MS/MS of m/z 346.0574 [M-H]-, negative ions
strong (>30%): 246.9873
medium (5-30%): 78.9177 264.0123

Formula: C16H18BrN3O
Fragments: 264.0123 C11H11BrN3-, 246.9873 C11H8BrN2-, 78.9177 Br-
Smiles: C=CCCC(=O)NC(C)c1nc(-c2ccc(Br)cc2)c[nH]1
Instrument: Bruker timsTOF Pro 2
Collision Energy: 40 eV
Ccs: 190.9
